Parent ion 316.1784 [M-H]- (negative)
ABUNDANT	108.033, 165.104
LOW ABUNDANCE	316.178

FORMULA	C16H23N5O2
FRAGMENTS	165.104 C9H13N2O-
GROUPS	urea; pyridine; pyrazole
SMILES	Cc1c(CNC(=O)Nc2ccc(OCC(C)C)nc2)cnn1C
INSTRUMENT	Bruker timsTOF Pro 2
COLLISION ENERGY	20/40/60 eV combined
CCS	190.8
